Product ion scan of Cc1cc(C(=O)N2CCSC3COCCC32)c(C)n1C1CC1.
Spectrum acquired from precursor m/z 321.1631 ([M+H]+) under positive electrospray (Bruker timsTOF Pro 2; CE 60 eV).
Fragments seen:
tall (30-100%) | 77.0386 [C6H5+],91.0542 [C7H7+],120.0448 [C7H6NO+],121.0523 [C7H7NO+],122.0594 [C7H8NO+],162.0919 [C10H12NO+]
medium (5-30%) | 81.0334 [C5H5O+],83.0491 [C5H7O+],85.0108 [C4H5S+],92.0495 [C6H6N+],93.0576 [C6H7N+],93.0701,94.0649 [C6H8N+],118.0652 [C8H8N+],119.0729 [C8H9N+],134.0969 [C9H12N+]
Collision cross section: 176.2
